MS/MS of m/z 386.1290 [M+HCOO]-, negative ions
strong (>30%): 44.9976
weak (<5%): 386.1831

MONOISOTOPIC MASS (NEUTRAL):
341.1310
From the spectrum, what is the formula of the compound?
C17H19N5OS
Any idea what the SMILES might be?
CC(C)Sc1ccc2nnc(CCNC(=O)c3ccccc3)n2n1
Which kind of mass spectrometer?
Orbitrap ID-X
CE:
NCE 30
